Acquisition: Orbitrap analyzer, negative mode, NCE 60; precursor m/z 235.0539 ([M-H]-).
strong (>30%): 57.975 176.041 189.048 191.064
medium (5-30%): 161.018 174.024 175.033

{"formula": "C11H12N2O2S", "rdbe": "7", "smiles": "CCc1nc(C)c2c(C)c(C(=O)O)sc2n1"}
